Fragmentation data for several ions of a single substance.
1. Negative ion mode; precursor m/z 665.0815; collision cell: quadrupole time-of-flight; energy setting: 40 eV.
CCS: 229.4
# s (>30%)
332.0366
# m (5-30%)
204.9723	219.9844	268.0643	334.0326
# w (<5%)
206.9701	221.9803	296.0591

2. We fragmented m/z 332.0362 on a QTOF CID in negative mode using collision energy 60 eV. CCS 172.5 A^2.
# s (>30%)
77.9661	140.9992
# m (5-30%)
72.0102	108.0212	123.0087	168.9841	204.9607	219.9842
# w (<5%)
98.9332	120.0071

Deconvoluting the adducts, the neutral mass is 333.0444 from 665.0815 as [2M-H]-, 333.0435 from 332.0362 as [M-H]-.
{"formula": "C13H16ClNO5S", "fragments": "from the [M-H]- precursor, 219.9842 C7H7ClNO3S-; 77.9661 NO2S-; 72.0102 C2H2NO2-", "smiles": "C=C(C)CC(NS(=O)(=O)c1ccc(OC)cc1Cl)C(=O)O"}
